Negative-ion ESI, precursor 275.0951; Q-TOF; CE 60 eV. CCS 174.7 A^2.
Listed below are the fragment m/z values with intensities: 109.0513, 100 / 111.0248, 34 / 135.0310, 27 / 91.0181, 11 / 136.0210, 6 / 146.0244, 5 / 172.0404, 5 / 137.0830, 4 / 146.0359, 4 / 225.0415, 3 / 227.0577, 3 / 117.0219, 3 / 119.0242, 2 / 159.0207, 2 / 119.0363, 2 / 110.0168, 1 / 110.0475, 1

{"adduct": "[M-H]-", "neutral_mass": "276.1023", "formula": "C13H13FN4O2", "groups": "amide, phenol, benzene ring, aryl fluoride", "smiles": "O=C(Nc1n[nH]c(C2CCC2)n1)c1ccc(O)cc1F"}
